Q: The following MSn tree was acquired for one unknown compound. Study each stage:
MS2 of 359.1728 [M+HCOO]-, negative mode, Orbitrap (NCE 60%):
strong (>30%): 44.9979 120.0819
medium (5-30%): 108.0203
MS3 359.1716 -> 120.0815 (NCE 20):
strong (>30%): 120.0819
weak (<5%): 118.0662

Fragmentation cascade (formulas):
C18H23N4O4- -(C10H13N3O4)-> C8H10N-
1. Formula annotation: C17H22N4O2
2. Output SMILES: Cc1ccc(NC(=O)Nc2cnn(C3CCOCC3)c2)cc1C
